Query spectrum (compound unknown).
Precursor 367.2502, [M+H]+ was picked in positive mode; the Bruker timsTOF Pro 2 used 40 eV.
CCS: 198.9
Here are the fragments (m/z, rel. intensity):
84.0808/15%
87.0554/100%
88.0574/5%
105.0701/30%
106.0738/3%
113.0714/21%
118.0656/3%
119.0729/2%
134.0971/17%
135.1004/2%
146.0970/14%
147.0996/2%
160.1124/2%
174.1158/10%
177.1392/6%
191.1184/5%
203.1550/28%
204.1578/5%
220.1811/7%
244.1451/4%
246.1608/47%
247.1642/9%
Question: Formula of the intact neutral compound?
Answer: C22H30N4O
Question: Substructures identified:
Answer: tertiary amine; aniline nitrogen; urea; benzene ring; piperazine
Question: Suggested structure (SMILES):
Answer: Cc1cccc(N2CCN(CCNC(=O)NC(C)c3ccccc3)CC2)c1
